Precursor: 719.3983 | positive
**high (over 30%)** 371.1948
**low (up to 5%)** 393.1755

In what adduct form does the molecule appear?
[2M+Na]+
Based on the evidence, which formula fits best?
C19H28N2O4
Calculated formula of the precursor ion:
C38H56N4NaO8+
Interpreted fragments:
371.1948 C19H28N2NaO4+
Double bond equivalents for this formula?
7
Instrument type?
Bruker timsTOF Pro 2
Collision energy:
40 eV
CCS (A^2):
270.8
